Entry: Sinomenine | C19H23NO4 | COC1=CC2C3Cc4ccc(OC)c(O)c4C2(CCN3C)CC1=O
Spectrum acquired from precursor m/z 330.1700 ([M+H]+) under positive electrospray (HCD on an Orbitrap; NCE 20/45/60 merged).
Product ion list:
44.0494:39[C2H6N+] 58.0650:35[C3H8N+] 91.0542:4[C7H7+] 123.0803:4[C8H11O+] 137.0597:7[C8H9O2+] 151.0753:6[C9H11O2+] 153.0698:13[C12H9+] 165.0699:4 168.0572:6[C12H8O+] 181.0650:31[C13H9O+] 195.0806:10[C14H11O+] 207.0445:21 209.0601:12[C14H9O2+] 211.0758:7[C14H11O2+] 213.0913:10[C14H13O2+] 223.0759:15[C15H11O2+] 239.0710:16[C15H11O3+] 241.0869:7[C15H13O3+] 330.1699:100[C19H24NO4+]
